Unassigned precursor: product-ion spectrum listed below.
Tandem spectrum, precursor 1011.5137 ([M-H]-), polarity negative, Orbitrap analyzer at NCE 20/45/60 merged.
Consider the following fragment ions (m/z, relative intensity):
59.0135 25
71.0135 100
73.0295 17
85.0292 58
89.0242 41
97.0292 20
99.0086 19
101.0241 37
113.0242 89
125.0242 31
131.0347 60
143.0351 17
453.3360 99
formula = C51H80O20
smiles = C=C1CCC2(C(=O)O)CCC3(C)C(=CCC4C5(C)CCC(OC6OC(COC7OCC(O)C(OC8OCC(O)C(O)C8O)C7O)C(OC7OCC(O)C(O)C7O)C(O)C6O)C(C)(C)C5CCC43C)C2C1C
